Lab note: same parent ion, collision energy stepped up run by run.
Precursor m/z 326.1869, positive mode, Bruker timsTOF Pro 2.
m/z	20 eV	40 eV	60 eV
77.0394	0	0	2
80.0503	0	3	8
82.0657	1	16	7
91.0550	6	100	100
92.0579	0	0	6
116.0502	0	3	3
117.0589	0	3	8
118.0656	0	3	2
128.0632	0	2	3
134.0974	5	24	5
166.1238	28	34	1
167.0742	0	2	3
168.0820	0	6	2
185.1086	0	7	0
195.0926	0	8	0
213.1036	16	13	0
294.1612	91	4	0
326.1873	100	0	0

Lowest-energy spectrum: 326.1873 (C19H24N3O2+) on top. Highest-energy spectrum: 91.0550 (C7H7+) on top.
1. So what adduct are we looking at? [M+H]+
2. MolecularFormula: C19H23N3O2
3. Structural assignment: CC#CCN1CCC(OC)(c2nc(Cc3ccccc3)no2)CC1
4. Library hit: 4-(3-benzyl-1,2,4-oxadiazol-5-yl)-1-(but-2-yn-1-yl)-4-methoxypiperidine
